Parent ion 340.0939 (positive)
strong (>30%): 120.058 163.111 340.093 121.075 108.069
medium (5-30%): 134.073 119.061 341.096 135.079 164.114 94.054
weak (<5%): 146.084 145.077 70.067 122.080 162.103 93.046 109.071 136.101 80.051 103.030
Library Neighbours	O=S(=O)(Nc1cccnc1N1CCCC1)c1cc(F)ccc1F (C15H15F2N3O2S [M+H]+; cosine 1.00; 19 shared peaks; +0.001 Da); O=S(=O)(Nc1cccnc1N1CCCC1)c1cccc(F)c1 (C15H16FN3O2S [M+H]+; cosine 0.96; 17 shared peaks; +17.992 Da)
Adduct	[M+H]+
Neutral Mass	339.0853
Formula	C15H15F2N3O2S
Fragments	121.075 C7H9N2+, 70.067 C4H8N+
Diagnostic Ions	70.067 = pyrrolinium (proline/pyrrolidine immonium)
Smiles	O=S(=O)(Nc1cccnc1N1CCCC1)c1ccc(F)cc1F
Instrument	Bruker timsTOF Pro 2
Collision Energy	20/40/60 eV combined
Ccs	170.8
